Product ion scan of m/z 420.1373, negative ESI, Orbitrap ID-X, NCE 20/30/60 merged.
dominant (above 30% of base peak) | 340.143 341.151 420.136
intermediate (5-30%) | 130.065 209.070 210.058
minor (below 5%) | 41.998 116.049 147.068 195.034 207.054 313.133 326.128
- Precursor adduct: [M-H]-
- Possible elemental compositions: C13H21F2N9O3S (-2.5 ppm), C20H24ClF4NO2 (+3.3 ppm), C23H23N3O3S (-3.4 ppm); 88 CHNOPSFCl formulas within 5 ppm
- Formula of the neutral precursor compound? C23H23N3O3S
- Enter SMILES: c1(C(=O)Nc2ccc(Cc3ccncc3)cc2)ccc2c(c1)CCCN2S(C)(=O)=O
